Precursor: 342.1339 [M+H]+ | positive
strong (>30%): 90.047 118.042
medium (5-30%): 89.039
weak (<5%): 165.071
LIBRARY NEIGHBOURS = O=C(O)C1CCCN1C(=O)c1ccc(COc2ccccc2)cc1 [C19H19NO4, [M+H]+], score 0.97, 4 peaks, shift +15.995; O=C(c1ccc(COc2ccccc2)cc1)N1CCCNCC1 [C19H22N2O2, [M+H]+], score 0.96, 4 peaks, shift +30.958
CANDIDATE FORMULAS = C19H19NO5 (+0.9 ppm), C7H19F4N7O2S (+2.7 ppm), C20H15N5O (-3.0 ppm), C14H28ClNO2S2 (+4.8 ppm); 61 CHNOPSFCl formulas within 10 ppm
FORMULA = C19H19NO5
FRAGMENTS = 118.042 C8H6O+, 90.047 C7H6+, 89.039 C7H5+
GROUPS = carboxylic acid, amide, benzene ring, morpholine
NAME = 4-[4-(phenoxymethyl)benzoyl]morpholine-3-carboxylic acid
SMILES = O=C(O)C1COCCN1C(=O)c1ccc(COc2ccccc2)cc1
INSTRUMENT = Bruker timsTOF Pro 2
COLLISION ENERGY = 60 eV
CCS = 187.2
